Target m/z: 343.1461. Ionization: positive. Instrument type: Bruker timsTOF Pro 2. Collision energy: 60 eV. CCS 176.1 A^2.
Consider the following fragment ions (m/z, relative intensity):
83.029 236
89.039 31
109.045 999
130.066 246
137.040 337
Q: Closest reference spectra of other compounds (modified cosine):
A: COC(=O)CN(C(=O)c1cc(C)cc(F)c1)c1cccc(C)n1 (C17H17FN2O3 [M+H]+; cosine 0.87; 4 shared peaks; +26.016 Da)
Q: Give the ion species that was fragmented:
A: [M+H]+
Q: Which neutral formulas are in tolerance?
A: C10H22N4O9 (+0.4 ppm), C19H19FN2O3 (+2.5 ppm), C17H16F2N6 (-4.8 ppm), C19H19F5 (-5.5 ppm), C22H18N2O2 (+5.8 ppm); 65 CHNOPSFCl formulas within 10 ppm
Q: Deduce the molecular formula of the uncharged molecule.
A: C19H19FN2O3
Q: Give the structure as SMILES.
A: NC(=O)C1Cc2ccccc2CN1Cc1cc(F)cc2c1OCOC2
